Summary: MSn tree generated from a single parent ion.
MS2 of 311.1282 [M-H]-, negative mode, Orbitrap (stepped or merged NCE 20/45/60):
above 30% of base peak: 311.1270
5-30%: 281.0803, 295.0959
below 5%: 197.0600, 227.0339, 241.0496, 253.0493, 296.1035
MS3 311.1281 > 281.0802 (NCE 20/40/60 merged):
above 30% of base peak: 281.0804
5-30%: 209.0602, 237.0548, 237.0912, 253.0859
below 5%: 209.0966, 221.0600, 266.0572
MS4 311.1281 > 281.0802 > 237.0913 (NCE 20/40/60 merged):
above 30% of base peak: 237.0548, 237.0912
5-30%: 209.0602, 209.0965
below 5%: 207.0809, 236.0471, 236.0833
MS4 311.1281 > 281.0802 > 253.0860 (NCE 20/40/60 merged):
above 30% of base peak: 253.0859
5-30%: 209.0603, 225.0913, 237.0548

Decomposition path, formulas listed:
C19H19O4- -(C2H6)-> C17H13O4- -(CO2)-> C16H13O2-
C19H19O4- -(C2H6)-> C17H13O4- -(CO)-> C16H13O3-
{"formula": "C19H20O4", "smiles": "C=CC(C)(C)c1c2c(c(O)c3ccc(=O)oc13)C=CC(C)(C)O2", "name": "nor-Dentatin"}
